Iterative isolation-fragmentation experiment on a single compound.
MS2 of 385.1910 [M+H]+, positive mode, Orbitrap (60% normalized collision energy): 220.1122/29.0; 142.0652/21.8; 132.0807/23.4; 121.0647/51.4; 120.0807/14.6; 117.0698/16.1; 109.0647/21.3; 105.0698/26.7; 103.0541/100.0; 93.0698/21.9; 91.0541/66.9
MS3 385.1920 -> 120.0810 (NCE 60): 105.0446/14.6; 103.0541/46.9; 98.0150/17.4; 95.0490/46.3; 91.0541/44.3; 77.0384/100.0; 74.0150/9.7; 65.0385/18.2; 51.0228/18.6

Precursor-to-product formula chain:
C25H25N2O2+ -(C17H15NO2)-> C8H10N+
FORMULA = C25H24N2O2
SMILES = Cc1ccccc1OCC(=O)NCC(c1ccccc1)c1c[nH]c2ccccc12
